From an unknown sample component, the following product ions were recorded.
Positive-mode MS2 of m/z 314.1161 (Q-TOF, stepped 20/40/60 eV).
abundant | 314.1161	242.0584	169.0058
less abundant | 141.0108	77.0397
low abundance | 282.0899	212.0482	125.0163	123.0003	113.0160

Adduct [M+H]+ -> M = 314.1161 - 1.0073 = 313.1088 Da
Of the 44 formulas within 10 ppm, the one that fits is C15H20ClNO4 (+2.4 ppm, RDBE 6).
Observed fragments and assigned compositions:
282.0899 C14H17ClNO3+, loss of methanol (CH4O)
242.0584 C11H13ClNO3+, loss of C4H8O
212.0482 C10H11ClNO2+, loss of C5H10O2
169.0058 C8H6ClO2+, loss of C7H15NO2
141.0108 C7H6ClO+, loss of C8H15NO3
77.0397 C6H5+, loss of C9H16ClNO4; phenyl
Substructure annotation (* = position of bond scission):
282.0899 *CC1(C)CN(Cc2cc(C(=O)O)ccc2Cl)CCO1
242.0584 *CN(CCO*)Cc1cc(C(=O)O)ccc1Cl
169.0058 *Cc1cc(C(=O)O)ccc1Cl
141.0108 *C(=O)c1ccc(Cl)c(*)c1
Pretty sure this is 4-chloro-3-{[2-(methoxymethyl)-2-methylmorpholin-4-yl]methyl}benzoic acid, C15H20ClNO4, SMILES COCC1(C)CN(Cc2cc(C(=O)O)ccc2Cl)CCO1.
Note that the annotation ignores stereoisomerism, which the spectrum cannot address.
